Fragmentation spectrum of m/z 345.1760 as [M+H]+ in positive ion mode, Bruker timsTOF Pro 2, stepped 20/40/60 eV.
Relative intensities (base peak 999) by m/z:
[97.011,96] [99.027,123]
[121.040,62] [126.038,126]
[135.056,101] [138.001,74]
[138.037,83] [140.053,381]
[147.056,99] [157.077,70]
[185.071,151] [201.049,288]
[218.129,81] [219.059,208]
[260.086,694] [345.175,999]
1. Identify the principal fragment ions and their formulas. 260.086 C13H14N3OS+; 201.049 C11H9N2S+; 185.071 C11H9N2O+; 147.056 C8H7N2O+; 140.053 C7H10NS+; 135.056 C7H7N2O+; 126.038 C6H8NS+; 97.011 C5H5S+
2. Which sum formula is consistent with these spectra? C18H24N4OS
3. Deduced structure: Cc1nc(C)c(CCNc2ncccc2C(=O)N2CCCCC2)s1
